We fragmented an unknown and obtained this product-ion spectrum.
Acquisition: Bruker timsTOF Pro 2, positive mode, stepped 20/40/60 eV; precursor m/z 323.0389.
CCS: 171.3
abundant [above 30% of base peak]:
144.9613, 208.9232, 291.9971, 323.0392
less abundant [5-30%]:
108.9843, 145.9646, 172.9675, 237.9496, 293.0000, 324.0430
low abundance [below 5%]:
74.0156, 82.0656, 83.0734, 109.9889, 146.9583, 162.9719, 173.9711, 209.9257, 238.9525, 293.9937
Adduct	[M+H]+
Neutral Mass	322.0310
Fragments	291.9971 C11H12Cl2NO2S+; 237.9496 C7H6Cl2NO2S+; 208.9232 C6H3Cl2O2S+; 144.9613 C6H3Cl2+; 108.9843 C6H2Cl+
Neutral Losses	CH5N (methylamine) to 291.9971
Formula	C12H16Cl2N2O2S
Rdbe	5
Smiles	CNC1CCCN(S(=O)(=O)c2ccc(Cl)c(Cl)c2)C1
